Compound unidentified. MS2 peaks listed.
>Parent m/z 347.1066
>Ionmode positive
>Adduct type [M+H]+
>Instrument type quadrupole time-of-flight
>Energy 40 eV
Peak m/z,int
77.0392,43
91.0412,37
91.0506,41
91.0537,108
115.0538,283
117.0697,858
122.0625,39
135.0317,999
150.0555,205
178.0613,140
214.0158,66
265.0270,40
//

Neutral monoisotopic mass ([M+H]+): 347.1066 - 1.0073 = 346.0993 Da
Mass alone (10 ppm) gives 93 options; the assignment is C17H18N2O4S, error +1.7 ppm, RDBE 10.
Fragment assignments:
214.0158 C8H8NO4S+, loss of C9H11N
150.0555 C8H8NO2+, loss of C9H11NO2S
135.0317 C7H5NO2+, loss of C10H14NO2S
117.0697 C9H9+, loss of C8H10N2O4S
115.0538 C9H7+, loss of C8H12N2O4S
91.0537 C7H7+, loss of C10H12N2O4S; benzyl/tropylium
77.0392 C6H5+, loss of C11H14N2O4S; phenyl
Correct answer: COC(=O)Nc1ccc(S(=O)(=O)NCC2Cc3ccccc32)cc1 with formula C17H18N2O4S
